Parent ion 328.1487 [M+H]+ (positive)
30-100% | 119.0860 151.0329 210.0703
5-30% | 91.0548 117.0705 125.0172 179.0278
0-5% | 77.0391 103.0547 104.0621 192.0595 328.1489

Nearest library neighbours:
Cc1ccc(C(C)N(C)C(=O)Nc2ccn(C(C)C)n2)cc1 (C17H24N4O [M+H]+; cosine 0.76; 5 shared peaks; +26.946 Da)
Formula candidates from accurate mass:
C12H20F3N3O4 (+2.5 ppm), C18H21N3OS (+2.7 ppm), C12H21ClF3N5 (-7.1 ppm); 42 CHNOPSFCl formulas within 10 ppm
Formula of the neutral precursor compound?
C18H21N3OS
Hallmark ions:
91.0548 = benzyl/tropylium; 77.0391 = phenyl
Anyone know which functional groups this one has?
amide, benzene ring, imidazole, thiazole
Compound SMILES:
Cc1cn2cc(CC(=O)N(C)C(C)c3ccccc3C)nc2s1
Instrument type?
Bruker timsTOF Pro 2
Which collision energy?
stepped 20/40/60 eV
Collision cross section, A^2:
181.8
